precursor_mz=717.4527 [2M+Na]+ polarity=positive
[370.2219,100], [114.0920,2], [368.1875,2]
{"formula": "C18H29N5O2", "groups": "amide, methoxy, tertiary amine, piperidine, pyrrolidine, pyrimidine", "name": "(2S,4S)-N-[1-(2,6-dimethylpyrimidin-4-yl)piperidin-4-yl]-4-methoxy-1-methylpyrrolidine-2-carboxamide", "smiles": "COC1CC(C(=O)NC2CCN(c3cc(C)nc(C)n3)CC2)N(C)C1", "instrument": "Bruker timsTOF Pro 2", "collision_energy": "60 eV", "ccs": "271.6"}
